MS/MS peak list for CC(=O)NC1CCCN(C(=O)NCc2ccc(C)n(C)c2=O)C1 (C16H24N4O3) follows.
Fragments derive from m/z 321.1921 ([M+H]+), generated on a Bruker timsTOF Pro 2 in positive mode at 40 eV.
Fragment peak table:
>30%: 136.076 [C8H10NO+] | 5-30%: 84.082 [C5H10N+] 143.119 [C7H15N2O+] | <5%: 108.081 [C7H10N+]
